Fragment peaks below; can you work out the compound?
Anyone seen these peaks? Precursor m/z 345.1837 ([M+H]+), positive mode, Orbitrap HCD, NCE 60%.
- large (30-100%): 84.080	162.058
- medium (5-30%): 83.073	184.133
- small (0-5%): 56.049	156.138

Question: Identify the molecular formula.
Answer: C16H28N2O4S
Question: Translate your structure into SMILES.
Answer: CS(=O)(=O)N1CCCCC1C(=O)N1CCC(C2CCOCC2)C1
